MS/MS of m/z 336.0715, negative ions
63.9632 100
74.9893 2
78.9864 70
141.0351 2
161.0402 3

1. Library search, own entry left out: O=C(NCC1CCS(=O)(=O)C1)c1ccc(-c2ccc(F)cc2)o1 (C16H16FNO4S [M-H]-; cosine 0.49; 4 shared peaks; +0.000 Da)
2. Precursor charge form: [M-H]-
3. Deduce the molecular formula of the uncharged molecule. C16H16FNO4S
4. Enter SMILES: c1cc(-c2ccc(C(=O)NC3(C)CCS(=O)(=O)C3)o2)ccc1F
5. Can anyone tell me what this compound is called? 5-(4-fluorophenyl)-N-(3-methyl-1,1-dioxo-1lambda6-thiolan-3-yl)furan-2-carboxamide
6. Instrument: Bruker timsTOF Pro 2
7. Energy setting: 60 eV
8. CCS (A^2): 181.2
